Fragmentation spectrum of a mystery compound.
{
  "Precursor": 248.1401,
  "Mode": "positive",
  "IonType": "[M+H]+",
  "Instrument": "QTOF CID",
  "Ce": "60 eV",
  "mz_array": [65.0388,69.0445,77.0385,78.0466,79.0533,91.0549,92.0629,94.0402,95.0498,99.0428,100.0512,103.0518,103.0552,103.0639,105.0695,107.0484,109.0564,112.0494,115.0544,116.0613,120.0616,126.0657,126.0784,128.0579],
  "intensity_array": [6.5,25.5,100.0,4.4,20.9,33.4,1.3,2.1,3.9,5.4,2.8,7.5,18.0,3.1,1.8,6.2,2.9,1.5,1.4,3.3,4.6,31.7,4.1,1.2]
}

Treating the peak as [M+H]+ leaves a neutral of 248.1401 - 1.0073 = 247.1328 Da.
Note: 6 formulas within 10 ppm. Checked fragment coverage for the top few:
C10H18FN3O3 -1.6 ppm, 28%
C13H17N3O2 +3.0 ppm, 77%
C8H18ClN7 +6.5 ppm, 30%
C8H17F4N3O +8.3 ppm, 23%
m/z 115.0544 unexplained by C8H18ClN7; explained by C13H17N3O2 as C9H7+.
Formula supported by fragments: C13H17N3O2, +3.0 ppm, RDBE 7.
Fragment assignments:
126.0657 C5H8N3O+, loss of C8H10O
107.0484 C7H7O+, loss of C6H11N3O
103.0552 C8H7+, loss of C5H11N3O2
91.0549 C7H7+, loss of C6H11N3O2; benzyl/tropylium
79.0533 C6H7+, loss of C7H11N3O2
77.0385 C6H5+, loss of C7H13N3O2; phenyl
65.0388 C5H5+, loss of C8H13N3O2
The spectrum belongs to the C13H17N3O2 compound CCc1cccc(OCCn2ncn(C)c2=O)c1.
